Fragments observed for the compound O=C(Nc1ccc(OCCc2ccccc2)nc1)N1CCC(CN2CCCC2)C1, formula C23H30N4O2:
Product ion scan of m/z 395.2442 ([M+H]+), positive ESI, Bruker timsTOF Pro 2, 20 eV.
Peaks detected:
105.0703=0.16
155.1552=0.73
241.0981=1.00
395.2456=0.33
